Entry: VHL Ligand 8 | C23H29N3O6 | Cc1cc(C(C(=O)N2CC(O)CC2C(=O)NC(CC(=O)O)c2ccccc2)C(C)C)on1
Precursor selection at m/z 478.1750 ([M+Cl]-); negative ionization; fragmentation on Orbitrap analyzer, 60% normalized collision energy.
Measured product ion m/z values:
>30%: 84.0086,129.0665 | 5-30%: 59.0135,95.0371,111.0559,127.0508,155.0457,277.1179
